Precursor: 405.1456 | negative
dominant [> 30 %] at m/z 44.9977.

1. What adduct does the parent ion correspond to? [M+HCOO]-
2. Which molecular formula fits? C19H21FN2O4
3. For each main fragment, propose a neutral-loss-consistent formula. 44.9977 CHO2-
4. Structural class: Organoheterocyclic compounds > Quinolines and derivatives > Quinoline carboxylic acids
5. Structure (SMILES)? CC1CCc2c(N3CCC(O)CC3)c(F)cc3c(=O)c(C(=O)O)cn1c23
6. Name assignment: nadifloxacin
7. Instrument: Orbitrap ID-X
8. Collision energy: NCE 15
